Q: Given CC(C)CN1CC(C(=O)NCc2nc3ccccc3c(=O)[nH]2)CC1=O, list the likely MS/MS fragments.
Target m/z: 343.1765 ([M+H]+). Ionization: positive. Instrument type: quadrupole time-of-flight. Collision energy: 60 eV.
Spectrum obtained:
<Mz>84.046 102.035 120.045 129.045 130.030 131.061 132.045 147.056 159.056 176.082 198.067 212.083</Mz>
<rel>28 28 9 88 63 8 77 100 48 36 19 23</rel>
CCS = 178.1
